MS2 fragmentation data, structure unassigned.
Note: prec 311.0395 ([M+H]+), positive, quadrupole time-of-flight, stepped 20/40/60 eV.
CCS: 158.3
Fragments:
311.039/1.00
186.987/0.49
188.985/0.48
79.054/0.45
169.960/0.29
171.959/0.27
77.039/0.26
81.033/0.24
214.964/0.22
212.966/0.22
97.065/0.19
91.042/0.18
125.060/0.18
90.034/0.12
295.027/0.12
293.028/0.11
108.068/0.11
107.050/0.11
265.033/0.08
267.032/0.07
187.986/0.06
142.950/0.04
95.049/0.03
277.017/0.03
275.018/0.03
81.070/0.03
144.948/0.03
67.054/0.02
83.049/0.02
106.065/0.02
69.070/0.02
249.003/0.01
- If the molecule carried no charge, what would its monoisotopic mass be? 310.0317
- Which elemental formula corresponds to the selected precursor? C13H16BrN2O2+
- Note: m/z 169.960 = C6H5BrN+
- Elemental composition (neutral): C13H15BrN2O2
- Any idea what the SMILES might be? Cc1cc(Br)cnc1NC(=O)C1CC2CCC1O2
